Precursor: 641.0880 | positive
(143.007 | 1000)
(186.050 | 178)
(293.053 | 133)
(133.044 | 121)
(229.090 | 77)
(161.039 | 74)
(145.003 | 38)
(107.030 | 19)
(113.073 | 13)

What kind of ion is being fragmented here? [2M+H]+
How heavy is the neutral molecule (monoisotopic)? 320.0398
What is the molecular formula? C12H14ClFN2O3S
What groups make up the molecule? lactam; sulfonamide; benzene ring; piperazine; aryl fluoride; aryl chloride
Structure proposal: CC1C(=O)NCCN1S(=O)(=O)Cc1ccc(F)c(Cl)c1
MS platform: Bruker timsTOF Pro 2
CE: 60 eV
CCS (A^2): 224.7
